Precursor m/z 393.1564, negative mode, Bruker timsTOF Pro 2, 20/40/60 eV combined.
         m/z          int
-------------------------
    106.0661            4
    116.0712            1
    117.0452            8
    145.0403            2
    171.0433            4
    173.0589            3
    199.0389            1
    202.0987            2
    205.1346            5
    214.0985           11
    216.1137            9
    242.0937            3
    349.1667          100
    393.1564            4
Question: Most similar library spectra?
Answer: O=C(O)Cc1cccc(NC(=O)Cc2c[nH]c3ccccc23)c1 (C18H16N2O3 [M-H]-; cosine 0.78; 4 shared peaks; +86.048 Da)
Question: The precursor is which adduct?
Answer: [M-H]-
Question: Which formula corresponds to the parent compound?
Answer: C21H22N4O4
Question: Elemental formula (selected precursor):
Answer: C21H21N4O4-
Question: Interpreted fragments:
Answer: 349.1667 C20H21N4O2-, 216.1137 C12H14N3O-, 214.0985 C12H12N3O-, 205.1346 C12H17N2O-, 117.0452 C7H5N2-
Question: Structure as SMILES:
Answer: c1(C)ccccc1NC(=O)CN(CCC)C(=O)c1ccc2[nH]nc(C(=O)O)c2c1
